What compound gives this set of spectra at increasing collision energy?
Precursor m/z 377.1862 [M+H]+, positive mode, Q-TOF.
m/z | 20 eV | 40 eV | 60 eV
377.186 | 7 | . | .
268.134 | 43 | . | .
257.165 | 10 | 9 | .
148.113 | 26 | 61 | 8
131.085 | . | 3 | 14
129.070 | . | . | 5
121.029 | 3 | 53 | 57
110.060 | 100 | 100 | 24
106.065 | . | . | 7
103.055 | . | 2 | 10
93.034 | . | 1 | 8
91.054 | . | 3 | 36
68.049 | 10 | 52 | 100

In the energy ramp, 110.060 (C6H8NO+) starts as the base peak and 68.049 (C4H6N+) ends as it.
fragments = 268.134 C17H18NO2+; 257.165 C16H21N2O+; 148.113 C10H14N+; 131.085 C10H11+; 121.029 C7H5O2+; 110.060 C6H8NO+; 91.054 C7H7+; 68.049 C4H6N+
formula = C23H24N2O3
smiles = c1ccccc1C1(CNC(=O)c2ccccc2OCc2c(C)noc2C)CC1
